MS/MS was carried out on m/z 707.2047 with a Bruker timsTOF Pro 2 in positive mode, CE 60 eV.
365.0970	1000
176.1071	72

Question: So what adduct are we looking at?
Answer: [2M+Na]+
Question: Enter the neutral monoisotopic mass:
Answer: 342.1072
Question: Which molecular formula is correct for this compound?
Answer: C15H22N2O3S2
Question: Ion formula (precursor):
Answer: C30H44N4NaO6S4+
Question: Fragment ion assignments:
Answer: 176.1071 C11H14NO+
Question: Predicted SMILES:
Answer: CCc1ccc(C(=O)NCCS(=O)(=O)N2CCSCC2)cc1
